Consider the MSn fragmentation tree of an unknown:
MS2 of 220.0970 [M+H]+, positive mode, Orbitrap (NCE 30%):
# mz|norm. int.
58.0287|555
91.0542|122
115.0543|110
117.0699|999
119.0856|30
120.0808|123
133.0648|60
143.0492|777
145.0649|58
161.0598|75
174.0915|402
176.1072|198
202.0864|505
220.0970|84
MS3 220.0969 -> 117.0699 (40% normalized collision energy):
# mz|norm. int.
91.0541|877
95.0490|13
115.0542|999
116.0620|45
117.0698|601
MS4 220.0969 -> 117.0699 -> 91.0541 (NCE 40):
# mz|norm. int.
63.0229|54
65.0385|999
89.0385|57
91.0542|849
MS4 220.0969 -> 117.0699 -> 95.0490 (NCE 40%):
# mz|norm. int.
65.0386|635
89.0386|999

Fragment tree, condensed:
C12H14NO3+ -(C3H5NO3)-> C9H9+ -(C2H2)-> C7H7+
FORMULA: C12H13NO3
SMILES: CN1C(=O)CC(C(=O)O)C1c1ccccc1
